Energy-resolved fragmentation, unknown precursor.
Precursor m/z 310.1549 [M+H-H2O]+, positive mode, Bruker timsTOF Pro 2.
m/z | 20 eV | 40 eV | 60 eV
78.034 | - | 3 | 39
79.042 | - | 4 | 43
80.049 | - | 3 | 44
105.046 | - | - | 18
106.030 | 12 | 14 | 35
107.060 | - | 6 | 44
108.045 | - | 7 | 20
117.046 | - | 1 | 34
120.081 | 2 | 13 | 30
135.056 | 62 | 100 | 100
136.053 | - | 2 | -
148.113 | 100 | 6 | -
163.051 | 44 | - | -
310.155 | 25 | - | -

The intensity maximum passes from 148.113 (C10H14N+) at low energy to 135.056 (C7H7N2O+) at high energy.
1. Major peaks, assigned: 163.051 C8H7N2O2+; 148.113 C10H14N+; 135.056 C7H7N2O+; 120.081 C8H10N+; 117.046 C7H5N2+; 107.060 C6H7N2+; 106.030 C6H4NO+; 105.046 C6H5N2+
2. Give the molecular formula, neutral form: C18H21N3O3
3. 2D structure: Cc1ccccc1CN(C)C(=O)Cn1cnc2c(c1=O)COCC2
